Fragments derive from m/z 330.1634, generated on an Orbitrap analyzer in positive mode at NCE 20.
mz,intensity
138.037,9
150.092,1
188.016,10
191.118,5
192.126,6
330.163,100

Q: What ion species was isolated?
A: [M+H]+
Q: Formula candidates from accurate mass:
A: C18H23N3OS (-0.2 ppm), C13H26F2NO4P (-1.9 ppm), C15H24FN3O2S (-3.7 ppm), C13H23F4N3S (+3.8 ppm); 17 CHNOPSFCl formulas within 5 ppm
Q: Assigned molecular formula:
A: C18H23N3OS
Q: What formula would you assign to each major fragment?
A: 192.126 C11H16N2O+; 191.118 C11H15N2O+; 138.037 C7H8NS+
Q: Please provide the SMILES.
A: COc1cccc(N2CCN(Cc3csc(C4CC4)n3)CC2)c1
